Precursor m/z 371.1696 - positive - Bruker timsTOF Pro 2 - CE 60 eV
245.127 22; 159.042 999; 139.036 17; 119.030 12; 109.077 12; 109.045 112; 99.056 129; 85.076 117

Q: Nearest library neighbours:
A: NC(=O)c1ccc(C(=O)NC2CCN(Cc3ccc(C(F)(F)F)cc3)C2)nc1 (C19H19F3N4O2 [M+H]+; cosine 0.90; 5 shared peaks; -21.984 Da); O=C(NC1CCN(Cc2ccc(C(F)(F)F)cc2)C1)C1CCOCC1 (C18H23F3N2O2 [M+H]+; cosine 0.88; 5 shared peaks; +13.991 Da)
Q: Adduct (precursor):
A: [M+H]+
Q: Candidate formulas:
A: C17H21F3N4O2 (+1.8 ppm), C15H26N6OS2 (+3.7 ppm), C14H28ClFN4O2S (+4.8 ppm), C14H25F3N4O2S (-7.3 ppm); 79 CHNOPSFCl formulas within 10 ppm
Q: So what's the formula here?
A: C17H21F3N4O2
Q: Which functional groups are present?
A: amide, tertiary amine, urea, benzene ring, piperazine, trifluoromethyl
Q: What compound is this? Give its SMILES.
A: NC(=O)NC1(C(=O)N2CCN(Cc3cccc(C(F)(F)F)c3)CC2)CC1
